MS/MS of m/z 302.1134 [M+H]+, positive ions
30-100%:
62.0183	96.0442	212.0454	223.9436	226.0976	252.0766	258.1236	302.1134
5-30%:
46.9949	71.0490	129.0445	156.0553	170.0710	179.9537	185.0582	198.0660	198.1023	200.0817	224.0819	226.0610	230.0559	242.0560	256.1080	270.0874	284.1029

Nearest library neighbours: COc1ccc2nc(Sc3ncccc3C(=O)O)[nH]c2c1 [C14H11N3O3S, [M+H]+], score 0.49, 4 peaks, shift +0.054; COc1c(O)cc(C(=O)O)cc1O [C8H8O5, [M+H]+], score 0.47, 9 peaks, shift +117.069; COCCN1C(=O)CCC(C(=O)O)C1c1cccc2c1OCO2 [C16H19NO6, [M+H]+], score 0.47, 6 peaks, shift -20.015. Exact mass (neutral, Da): 301.1063. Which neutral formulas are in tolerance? C15H15N3O4 (-0.4 ppm), C11H19F3NO3P (+2.2 ppm), C10H24ClN3OS2 (+4.0 ppm), C8H12F5N7 (-4.4 ppm), C9H24N3O2PS2 (+4.5 ppm); 18 CHNOPSFCl formulas within 5 ppm. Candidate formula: C15H15N3O4. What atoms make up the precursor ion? C15H16N3O4+. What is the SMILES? c12nc3ccccn3c(=O)c1cc(C(=O)O)n2CCCOC. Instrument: Orbitrap ID-X. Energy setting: stepped or merged NCE 20/30/60.
